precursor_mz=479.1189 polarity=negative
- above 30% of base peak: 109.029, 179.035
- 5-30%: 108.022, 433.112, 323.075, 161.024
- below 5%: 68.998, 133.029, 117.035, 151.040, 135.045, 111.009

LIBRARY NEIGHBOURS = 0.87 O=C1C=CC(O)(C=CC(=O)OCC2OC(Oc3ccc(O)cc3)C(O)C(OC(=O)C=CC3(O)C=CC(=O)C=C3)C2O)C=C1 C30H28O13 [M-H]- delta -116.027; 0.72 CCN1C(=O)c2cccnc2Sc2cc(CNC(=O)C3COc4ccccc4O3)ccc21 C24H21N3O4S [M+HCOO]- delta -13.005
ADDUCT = [M+HCOO]-
CANDIDATE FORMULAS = C21H22O10 (-1.4 ppm), C15H18ClF3N8O2 (+3.1 ppm), C10H23F5N6O3S2 (+3.2 ppm), C19H15FN10S (+4.9 ppm); 139 CHNOPSFCl formulas within 5 ppm
FORMULA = C21H22O10
FRAGMENTS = 179.035 C9H7O4-, 109.029 C6H5O2-, 108.022 C6H4O2-
SMILES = O=C1C=CC(O)(C=CC(=O)OCC2OC(Oc3ccc(O)cc3)C(O)C(O)C2O)C=C1
NAME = Robustaside D
INSTRUMENT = Orbitrap ID-X, MSn scans merged into one pseudo-MS2
COLLISION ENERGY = merged NCE 15/20/40/60
